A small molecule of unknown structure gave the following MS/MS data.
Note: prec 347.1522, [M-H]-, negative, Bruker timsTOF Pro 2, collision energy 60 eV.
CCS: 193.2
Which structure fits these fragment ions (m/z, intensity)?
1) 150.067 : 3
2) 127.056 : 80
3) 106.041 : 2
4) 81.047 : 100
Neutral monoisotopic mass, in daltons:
348.1586
What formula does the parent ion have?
C20H19N4O2-
Peak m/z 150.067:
C7H8N3O-
Loss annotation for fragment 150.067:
C13H11NO
What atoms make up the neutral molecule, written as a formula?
C20H20N4O2
Detected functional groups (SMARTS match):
amide; benzene ring; piperazine; imidazole
Deduced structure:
Cc1nc(C(=O)N2CCN(C(=O)c3cccc4ccccc34)CC2)c[nH]1
